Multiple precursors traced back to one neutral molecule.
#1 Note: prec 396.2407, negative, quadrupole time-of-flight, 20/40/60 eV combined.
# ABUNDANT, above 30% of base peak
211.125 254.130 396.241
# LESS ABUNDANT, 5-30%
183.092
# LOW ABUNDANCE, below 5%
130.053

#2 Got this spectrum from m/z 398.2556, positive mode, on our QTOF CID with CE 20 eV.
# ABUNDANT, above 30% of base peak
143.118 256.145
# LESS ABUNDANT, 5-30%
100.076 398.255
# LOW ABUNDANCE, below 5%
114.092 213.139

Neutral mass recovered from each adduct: 397.2480 from 396.2407 as [M-H]-; 397.2483 from 398.2556 as [M+H]+.
Formula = C22H31N5O2
Fragments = from the [M+H]+ precursor, 256.145 C15H18N3O+, 213.139 C14H17N2+, 143.118 C7H15N2O+, 100.076 C5H10NO+
Smiles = O=C(NC(c1nc2ccccc2[nH]1)C1CCCCC1)N1CC(N2CCC(O)C2)C1
